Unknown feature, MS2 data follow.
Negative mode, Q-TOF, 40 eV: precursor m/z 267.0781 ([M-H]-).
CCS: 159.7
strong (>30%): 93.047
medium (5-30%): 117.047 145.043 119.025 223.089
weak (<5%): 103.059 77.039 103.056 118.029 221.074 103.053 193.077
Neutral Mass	268.0848
Precursor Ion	C15H11N2O3-
Fragments	223.089 C14H11N2O-; 145.043 C8H5N2O-; 119.025 C6H3N2O-; 117.047 C7H5N2-; 93.047 C5H5N2-
Neutral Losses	CO2 (carbon dioxide) to 223.089
Formula	C15H12N2O3
Rdbe	11
Smiles	O=C1OC(C(=O)Nc2cccnc2)Cc2ccccc21
